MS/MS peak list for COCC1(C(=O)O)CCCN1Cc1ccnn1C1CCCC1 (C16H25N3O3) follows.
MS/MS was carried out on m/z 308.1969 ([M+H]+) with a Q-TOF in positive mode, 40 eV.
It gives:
Strong [>30%]	81.0448 [C4H5N2+] / 83.0606 [C4H7N2+] / 149.1079 [C9H13N2+]
Medium [5-30%]	67.0544 [C5H7+] / 95.0612 [C5H7N2+] / 114.0922 [C6H12NO+]
Weak [<5%]	65.0386 [C5H5+] / 69.0698 [C5H9+] / 80.0499 [C5H6N+] / 108.0806 [C7H10N+] / 147.0923 [C9H11N2+]
